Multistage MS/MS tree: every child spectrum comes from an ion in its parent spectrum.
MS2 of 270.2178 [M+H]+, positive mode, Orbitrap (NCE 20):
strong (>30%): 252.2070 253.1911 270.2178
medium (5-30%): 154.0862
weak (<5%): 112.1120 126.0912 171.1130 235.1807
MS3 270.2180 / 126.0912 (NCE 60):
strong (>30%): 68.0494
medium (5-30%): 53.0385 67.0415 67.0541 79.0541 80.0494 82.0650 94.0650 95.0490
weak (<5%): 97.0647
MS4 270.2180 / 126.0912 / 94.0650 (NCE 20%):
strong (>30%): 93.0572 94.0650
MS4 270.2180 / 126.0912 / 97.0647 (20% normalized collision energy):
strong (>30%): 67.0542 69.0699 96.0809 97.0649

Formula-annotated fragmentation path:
C14H28N3O2+, minus C7H16N2O gives C7H12NO+, minus CH4O gives C6H8N+
C14H28N3O2+, minus C7H16N2O gives C7H12NO+, minus CH3N gives C6H9O+
FORMULA	C14H27N3O2
SMILES	CCC(N)(CC)CNC(=O)C12CNCC1CCOC2
